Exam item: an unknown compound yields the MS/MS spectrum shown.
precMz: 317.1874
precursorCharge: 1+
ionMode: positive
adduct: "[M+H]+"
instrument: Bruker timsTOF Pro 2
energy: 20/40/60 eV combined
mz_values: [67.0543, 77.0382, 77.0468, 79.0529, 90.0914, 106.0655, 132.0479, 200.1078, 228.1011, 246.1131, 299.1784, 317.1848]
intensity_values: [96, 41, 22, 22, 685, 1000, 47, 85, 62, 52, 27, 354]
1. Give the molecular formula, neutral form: C18H24N2O3
2. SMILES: CCC(CO)NC(=O)Cc1ccc(NC(=O)C2CC=CC2)cc1
3. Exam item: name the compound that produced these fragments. N-(4-{[(1-hydroxybutan-2-yl)carbamoyl]methyl}phenyl)cyclopent-3-ene-1-carboxamide
